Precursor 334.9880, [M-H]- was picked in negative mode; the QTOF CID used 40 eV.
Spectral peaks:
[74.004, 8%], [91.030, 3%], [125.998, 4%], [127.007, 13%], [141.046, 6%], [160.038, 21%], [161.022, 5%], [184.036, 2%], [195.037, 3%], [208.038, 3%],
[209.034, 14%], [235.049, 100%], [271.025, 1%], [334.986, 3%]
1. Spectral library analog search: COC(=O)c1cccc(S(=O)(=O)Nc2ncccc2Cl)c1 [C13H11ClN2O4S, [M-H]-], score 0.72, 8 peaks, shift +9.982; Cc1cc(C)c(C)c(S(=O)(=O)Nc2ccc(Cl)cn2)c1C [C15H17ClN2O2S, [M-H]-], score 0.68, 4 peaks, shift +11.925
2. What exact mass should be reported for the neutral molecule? 335.9947
3. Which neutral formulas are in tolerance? C14H6ClFN2O5 (+1.0 ppm), C12H8ClF3N2O2S (+1.7 ppm), C14H9Cl2F3O2 (+6.3 ppm), C11H14ClN2O2PS2 (+8.9 ppm), C10H16ClF2O2PS2 (-9.9 ppm); 114 CHNOPSFCl formulas within 10 ppm
4. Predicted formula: C12H8ClF3N2O2S
5. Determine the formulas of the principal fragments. 127.007 C5H4ClN2-, 91.030 C5H3N2-
6. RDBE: 8
7. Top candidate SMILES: O=S(=O)(Nc1ncccc1Cl)c1cccc(C(F)(F)F)c1
